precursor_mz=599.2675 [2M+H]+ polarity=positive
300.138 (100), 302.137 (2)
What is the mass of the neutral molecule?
299.1304
Empirical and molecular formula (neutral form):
C13H21N3O3S
Instrument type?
Bruker timsTOF Pro 2
CE:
20 eV
CCS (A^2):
233.2
